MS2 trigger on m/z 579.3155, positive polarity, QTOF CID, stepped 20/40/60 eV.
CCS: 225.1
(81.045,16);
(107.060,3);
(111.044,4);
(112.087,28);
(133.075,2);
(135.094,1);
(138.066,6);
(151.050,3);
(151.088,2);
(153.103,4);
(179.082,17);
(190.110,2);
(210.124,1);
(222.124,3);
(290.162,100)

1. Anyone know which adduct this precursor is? [2M+H]+
2. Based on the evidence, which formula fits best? C14H19N5O2
3. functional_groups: amide; pyrazole
4. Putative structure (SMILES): C1COC(c2cn[nH]c2)C(C(=O)N(C)Cc2cc[nH]n2)C1
5. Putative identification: (2R,3R)-N-methyl-N-[(1H-pyrazol-3-yl)methyl]-2-(1H-pyrazol-4-yl)oxane-3-carboxamide
